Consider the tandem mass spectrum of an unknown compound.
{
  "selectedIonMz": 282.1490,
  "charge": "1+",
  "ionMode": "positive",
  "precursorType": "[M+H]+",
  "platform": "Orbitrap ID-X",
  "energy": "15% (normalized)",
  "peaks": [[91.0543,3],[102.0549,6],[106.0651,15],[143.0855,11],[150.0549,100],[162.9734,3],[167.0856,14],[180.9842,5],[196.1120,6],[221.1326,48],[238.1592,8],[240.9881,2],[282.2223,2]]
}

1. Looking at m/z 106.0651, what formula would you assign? C7H8N+
2. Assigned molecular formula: C18H19NO2
3. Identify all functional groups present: carbamate, benzene ring
4. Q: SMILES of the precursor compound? CC(C)C1NC(=O)OC1(c1ccccc1)c1ccccc1
